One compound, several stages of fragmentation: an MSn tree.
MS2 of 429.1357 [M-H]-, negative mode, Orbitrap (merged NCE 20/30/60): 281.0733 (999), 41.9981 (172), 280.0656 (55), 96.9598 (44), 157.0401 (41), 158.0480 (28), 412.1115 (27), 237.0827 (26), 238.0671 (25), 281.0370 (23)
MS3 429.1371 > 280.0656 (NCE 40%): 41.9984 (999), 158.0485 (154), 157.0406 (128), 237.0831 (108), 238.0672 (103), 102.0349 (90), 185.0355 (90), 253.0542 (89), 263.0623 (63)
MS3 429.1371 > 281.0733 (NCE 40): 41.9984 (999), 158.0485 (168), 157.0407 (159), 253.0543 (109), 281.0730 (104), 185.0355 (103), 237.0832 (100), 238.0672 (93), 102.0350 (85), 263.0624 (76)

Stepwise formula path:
C24H18FN4O3- -(C8H9N2O)-> C16H9FN2O2-
C24H18FN4O3- -(C8H8N2O)-> C16H10FN2O2-
- Formula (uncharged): C24H19FN4O3
- Best-matching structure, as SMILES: NC(=O)Nc1ccc(CNC(=O)c2ccccc2-c2ncc(-c3ccc(F)cc3)o2)cc1
